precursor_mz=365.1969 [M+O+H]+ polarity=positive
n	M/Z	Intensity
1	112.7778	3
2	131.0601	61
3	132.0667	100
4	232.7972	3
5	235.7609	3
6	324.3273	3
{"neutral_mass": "348.1950", "formula": "C21H24N4O", "fragments": "132.0667 C8H8N2+, 131.0601 C8H7N2+", "smiles": "[nH]1c(CN2CCN(C(=O)c3cccc(C)c3C)CC2)nc2ccccc12", "instrument": "Bruker timsTOF Pro 2", "collision_energy": "60 eV", "ccs": "195.7"}
